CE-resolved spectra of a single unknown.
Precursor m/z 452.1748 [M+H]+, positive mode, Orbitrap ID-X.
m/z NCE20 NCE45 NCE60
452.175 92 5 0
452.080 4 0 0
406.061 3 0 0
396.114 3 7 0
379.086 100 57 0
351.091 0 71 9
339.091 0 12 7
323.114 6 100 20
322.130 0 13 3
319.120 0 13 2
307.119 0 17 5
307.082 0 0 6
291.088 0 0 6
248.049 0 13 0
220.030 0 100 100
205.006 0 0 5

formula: C23H25N5O3S
smiles: CCC(C)NC(=O)CSc1nc2cc(OC)c(OC)cc2c2nc(-c3ccccc3)nn12
